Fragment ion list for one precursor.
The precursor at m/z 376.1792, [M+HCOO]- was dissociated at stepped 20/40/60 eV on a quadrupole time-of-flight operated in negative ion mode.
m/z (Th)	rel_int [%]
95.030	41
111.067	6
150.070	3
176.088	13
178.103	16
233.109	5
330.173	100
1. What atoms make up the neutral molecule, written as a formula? C17H22FN5O
2. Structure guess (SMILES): n1nc(C(C)C)n(CC(=O)N(C)C(c2ccc(F)cc2)C2CC2)n1
